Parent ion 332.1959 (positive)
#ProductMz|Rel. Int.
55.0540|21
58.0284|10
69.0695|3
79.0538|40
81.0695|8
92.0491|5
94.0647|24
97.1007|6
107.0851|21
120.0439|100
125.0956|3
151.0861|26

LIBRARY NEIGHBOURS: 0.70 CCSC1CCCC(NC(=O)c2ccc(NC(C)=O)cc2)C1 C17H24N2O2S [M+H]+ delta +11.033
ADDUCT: [M+H]+
NEUTRAL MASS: 331.1896
CANDIDATE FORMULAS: C13H26ClN7O (-0.3 ppm), C14H29F3NO2P (-0.5 ppm), C18H25N3O3 (-2.9 ppm), C10H27ClFN7O2 (-3.8 ppm), C16H24F3N3O (+4.5 ppm); 13 CHNOPSFCl formulas within 5 ppm
FORMULA: C18H25N3O3
PRECURSOR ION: C18H26N3O3+
SMILES: CNC(=O)c1ccc(NC(=O)CNC(=O)CCC2CCCC2)cc1
INSTRUMENT: Orbitrap ID-X
COLLISION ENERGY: NCE 60%
